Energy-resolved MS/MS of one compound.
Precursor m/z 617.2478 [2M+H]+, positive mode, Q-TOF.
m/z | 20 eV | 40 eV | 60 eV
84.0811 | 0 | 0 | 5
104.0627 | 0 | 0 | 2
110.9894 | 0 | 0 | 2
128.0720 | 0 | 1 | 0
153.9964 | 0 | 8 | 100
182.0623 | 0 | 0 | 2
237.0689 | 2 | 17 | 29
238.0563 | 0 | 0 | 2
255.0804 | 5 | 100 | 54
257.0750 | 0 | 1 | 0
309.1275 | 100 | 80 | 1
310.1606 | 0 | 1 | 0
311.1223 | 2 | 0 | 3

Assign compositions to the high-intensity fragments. 237.0689 C11H13N2O2S+; 153.9964 C6H4NO2S+. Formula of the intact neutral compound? C15H20N2O3S. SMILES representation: NC(=O)c1ccc(C(=O)N2CCCC(OCC3CC3)C2)s1.
